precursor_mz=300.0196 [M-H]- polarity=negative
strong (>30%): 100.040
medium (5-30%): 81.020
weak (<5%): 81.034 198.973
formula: C13H13Cl2NO3
name: 1-[3-(2,4-dichlorophenyl)propanamido]cyclopropane-1-carboxylic acid
smiles: O=C(CCc1ccc(Cl)cc1Cl)NC1(C(=O)O)CC1
instrument: Bruker timsTOF Pro 2
collision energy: 40 eV
ccs: 237.5
